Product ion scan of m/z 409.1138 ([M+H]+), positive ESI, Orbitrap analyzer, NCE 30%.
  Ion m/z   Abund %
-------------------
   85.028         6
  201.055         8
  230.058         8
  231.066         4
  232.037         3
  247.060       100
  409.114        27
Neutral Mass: 408.1056
Candidate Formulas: C12H26ClFN4O4S2 (-0.7 ppm), C19H20O10 (+2.1 ppm), C21H17FN4O2S (+2.2 ppm), C17H22F2O7S (+2.7 ppm); 103 CHNOPSFCl formulas within 5 ppm
Formula: C19H20O10
Neutral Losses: C6H10O5 (an anhydrohexose) to 247.060
Class: Benzopyrans / 1-benzopyrans
Np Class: Polyketides; Chromanes; Chromones
Smiles: OCC1OC(OCc2cc(=O)c3c(OC)c4ccoc4cc3o2)C(O)C(O)C1O
Name: Khelloside
Main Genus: Ammi
